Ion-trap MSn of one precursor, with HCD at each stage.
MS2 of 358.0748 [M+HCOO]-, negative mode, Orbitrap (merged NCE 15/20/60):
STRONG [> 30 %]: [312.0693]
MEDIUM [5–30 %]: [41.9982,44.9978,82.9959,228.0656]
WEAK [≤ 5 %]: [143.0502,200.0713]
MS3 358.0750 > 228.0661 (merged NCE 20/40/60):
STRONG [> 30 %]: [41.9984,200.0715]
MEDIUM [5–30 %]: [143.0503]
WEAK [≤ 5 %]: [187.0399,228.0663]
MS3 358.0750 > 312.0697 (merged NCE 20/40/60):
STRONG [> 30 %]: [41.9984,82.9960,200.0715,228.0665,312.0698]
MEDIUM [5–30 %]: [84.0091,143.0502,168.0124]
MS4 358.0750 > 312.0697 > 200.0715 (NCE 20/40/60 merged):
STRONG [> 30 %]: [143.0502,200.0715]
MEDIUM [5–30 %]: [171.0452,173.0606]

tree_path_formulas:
C18H16NO5S- -(C5H6O2S)-> C13H10NO3-
C18H16NO5S- -(CH2O2)-> C17H14NO3S- -(C5H4OS)-> C12H10NO2-
Question: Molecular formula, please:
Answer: C17H15NO3S
Question: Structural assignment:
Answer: O=C(NCC(O)c1ccc(-c2ccco2)cc1)c1cccs1
